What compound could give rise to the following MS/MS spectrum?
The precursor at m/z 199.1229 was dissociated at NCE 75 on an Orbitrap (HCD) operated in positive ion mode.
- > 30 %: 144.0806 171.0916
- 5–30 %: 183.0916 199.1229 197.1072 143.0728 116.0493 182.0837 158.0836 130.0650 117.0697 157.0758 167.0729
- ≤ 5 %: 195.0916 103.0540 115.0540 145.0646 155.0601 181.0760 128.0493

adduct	[M+H]+
formula	C13H14N2
smiles	Nc1c2c(nc3ccccc13)CCCC2
name	Tacrine
